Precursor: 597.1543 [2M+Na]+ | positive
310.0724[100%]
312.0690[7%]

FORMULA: C12H17NO5S
PRECURSOR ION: C24H34N2NaO10S2+
FRAGMENTS: 310.0724 C12H17NNaO5S+
INSTRUMENT: Bruker timsTOF Pro 2
COLLISION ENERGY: 20 eV
CCS: 245.0
